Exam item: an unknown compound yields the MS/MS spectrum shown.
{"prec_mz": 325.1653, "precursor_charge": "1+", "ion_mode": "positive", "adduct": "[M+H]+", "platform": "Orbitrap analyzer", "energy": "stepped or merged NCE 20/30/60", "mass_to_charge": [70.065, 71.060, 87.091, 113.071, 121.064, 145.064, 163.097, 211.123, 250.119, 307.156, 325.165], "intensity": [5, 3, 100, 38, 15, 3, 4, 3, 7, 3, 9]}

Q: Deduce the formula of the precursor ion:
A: C18H21N4O2+
Q: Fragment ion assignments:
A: 307.156 C18H19N4O+, 113.071 C5H9N2O+, 87.091 C4H11N2+, 71.060 C3H7N2+, 70.065 C4H8N+
Q: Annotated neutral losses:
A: H2O (water) to 307.156
Q: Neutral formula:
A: C18H20N4O2
Q: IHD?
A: 11
Q: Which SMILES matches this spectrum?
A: O=C(Nc1ccccc1)N1CCN(C(=O)Nc2ccccc2)CC1
Q: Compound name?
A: 1,4-Piperazinedicarboxanilide
